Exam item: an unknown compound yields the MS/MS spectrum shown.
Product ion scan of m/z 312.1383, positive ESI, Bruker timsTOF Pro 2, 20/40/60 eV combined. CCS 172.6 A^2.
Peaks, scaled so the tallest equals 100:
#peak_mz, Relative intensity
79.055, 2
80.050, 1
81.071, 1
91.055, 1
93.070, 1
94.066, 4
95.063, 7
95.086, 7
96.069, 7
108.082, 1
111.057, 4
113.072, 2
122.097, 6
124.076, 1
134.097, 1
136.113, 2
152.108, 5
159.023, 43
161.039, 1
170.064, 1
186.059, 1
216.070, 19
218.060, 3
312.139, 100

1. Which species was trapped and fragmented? [M+H]+
2. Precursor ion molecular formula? C14H22N3O3S+
3. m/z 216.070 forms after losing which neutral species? C5H8N2
4. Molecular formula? C14H21N3O3S
5. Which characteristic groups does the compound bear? sulfonamide; pyrrolidine; pyrazole
6. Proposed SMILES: Cc1c(S(=O)(=O)N2CC3(CCC3)C3COCC32)cnn1C
7. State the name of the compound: 1'-[(1,5-dimethyl-1H-pyrazol-4-yl)sulfonyl]-hexahydrospiro[cyclobutane-1,3'-furo[3,4-b]pyrrole]
